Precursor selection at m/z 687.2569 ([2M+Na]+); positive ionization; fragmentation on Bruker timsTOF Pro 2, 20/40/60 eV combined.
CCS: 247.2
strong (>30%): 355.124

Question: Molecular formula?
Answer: C18H18F2N2O2
